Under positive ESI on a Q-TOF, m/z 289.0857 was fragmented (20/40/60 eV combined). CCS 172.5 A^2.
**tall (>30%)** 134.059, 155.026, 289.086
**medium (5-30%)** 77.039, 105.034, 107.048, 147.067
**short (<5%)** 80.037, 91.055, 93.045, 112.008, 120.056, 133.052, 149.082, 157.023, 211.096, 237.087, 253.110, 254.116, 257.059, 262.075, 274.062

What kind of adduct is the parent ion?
[M+H]+
Mass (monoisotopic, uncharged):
288.0778
Candidate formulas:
C9H10F2N6O3 (+0.6 ppm), C14H13ClN4O (+2.2 ppm), C10H19Cl2FN2O2 (-8.1 ppm); 54 CHNOPSFCl formulas within 10 ppm
Formula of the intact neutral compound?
C14H13ClN4O
Main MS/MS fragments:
155.026 C8H8ClO+, 147.067 C7H7N4+, 134.059 C8H8NO+
What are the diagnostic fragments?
107.048 = hydroxybenzyl; 77.039 = phenyl
Structural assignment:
COc1ccc(CNc2cnc3[nH]ncc3c2)cc1Cl
